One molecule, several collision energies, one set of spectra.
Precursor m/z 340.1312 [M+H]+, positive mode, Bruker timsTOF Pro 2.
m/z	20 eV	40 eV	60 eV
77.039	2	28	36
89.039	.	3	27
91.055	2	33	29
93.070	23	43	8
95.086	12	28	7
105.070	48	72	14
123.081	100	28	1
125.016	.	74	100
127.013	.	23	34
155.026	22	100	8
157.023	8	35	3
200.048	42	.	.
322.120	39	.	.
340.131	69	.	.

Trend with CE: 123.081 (C8H11O+) dominant early, 125.016 (C7H6Cl+) dominant late.
Peak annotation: 322.120 C17H21ClNO3+, 200.048 C9H11ClNO2+, 155.026 C8H8ClO+, 125.016 C7H6Cl+, 123.081 C8H11O+, 105.070 C8H9+, 95.086 C7H11+, 93.070 C7H9+. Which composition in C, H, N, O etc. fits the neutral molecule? C17H22ClNO4. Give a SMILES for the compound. Cc1cc(Cl)ccc1OCC(=O)NC1CC(O)C12CCOCC2.
